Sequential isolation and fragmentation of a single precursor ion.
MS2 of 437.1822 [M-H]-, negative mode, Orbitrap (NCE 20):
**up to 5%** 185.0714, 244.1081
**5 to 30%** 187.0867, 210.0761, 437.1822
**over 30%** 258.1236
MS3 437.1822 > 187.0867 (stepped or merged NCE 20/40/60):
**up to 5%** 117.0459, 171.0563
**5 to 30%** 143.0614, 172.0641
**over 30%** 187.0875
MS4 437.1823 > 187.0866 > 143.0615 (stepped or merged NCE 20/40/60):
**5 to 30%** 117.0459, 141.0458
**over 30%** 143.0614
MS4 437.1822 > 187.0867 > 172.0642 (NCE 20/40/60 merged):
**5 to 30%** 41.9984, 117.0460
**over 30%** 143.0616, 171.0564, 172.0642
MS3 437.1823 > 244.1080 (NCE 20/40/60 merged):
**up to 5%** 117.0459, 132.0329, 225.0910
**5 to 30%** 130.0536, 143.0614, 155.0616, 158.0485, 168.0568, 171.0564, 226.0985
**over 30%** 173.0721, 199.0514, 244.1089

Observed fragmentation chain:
C23H25N4O5- -(C12H14N2O4)-> C11H11N2O- -(C2H4O)-> C9H7N2-
C23H25N4O5- -(C12H14N2O4)-> C11H11N2O- -(CH3)-> C10H8N2O-
C23H25N4O5- -(C10H11NO3)-> C13H14N3O2-
Which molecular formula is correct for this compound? C23H26N4O5
What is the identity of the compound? 3-(4-{[(3,5-DIMETHOXYPHENYL)CARBAMOYL]METHYL}-3-OXO-3,4-DIHYDROQUINOXALIN-2-YL)-N-ETHYLPROPANAMIDE
What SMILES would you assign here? O(C)c1cc(NC(=O)Cn2c(=O)c(CCC(=O)NCC)nc3ccccc32)cc(OC)c1
